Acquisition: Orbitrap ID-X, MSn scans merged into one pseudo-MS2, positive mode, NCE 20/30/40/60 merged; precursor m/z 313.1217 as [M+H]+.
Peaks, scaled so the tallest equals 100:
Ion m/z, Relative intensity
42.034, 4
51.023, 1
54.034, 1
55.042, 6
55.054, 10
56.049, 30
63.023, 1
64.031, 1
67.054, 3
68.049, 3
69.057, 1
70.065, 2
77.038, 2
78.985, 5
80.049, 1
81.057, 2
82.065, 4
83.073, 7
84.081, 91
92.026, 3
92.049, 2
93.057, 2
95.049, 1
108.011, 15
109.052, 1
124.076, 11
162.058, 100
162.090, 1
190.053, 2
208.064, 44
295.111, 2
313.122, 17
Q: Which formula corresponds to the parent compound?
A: C14H20N2O4S
Q: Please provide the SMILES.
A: COc1ccccc1NC(=O)C1CCCN(S(C)(=O)=O)C1
